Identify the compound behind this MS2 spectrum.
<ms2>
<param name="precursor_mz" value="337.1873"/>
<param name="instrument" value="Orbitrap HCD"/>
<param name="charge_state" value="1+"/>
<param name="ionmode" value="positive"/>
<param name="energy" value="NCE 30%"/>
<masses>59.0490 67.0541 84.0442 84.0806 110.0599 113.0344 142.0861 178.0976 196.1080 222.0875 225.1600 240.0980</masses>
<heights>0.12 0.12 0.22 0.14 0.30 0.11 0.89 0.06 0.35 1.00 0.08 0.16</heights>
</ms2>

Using [M+H]+, the arithmetic 337.1873 - 1.0073 gives 336.1800 Da for M.
Neutral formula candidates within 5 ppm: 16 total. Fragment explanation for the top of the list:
C16H24N4O4 +0.8 ppm, 100%
C14H26F2N4OS +1.4 ppm, 58%
C13H25FN4O5 -2.6 ppm, 56%
C11H25ClN8O2 +3.3 ppm, 82%
C10H25N8O3P +3.9 ppm, 66%
Top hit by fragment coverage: C16H24N4O4 [+0.8 ppm, RDBE 7]
Observed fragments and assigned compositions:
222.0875 C10H12N3O3+, loss of C6H13NO
196.1080 C9H14N3O2+, loss of C7H11NO2
142.0861 C7H12NO2+, loss of C9H13N3O2
110.0599 C6H8NO+, loss of C10H17N3O3
84.0442 C4H6NO+, loss of C12H19N3O3
Hence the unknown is CC1CN(C(=O)N2CCC(n3ccc(C(=O)O)n3)CC2)CC(C)O1, corresponding to C16H24N4O4.
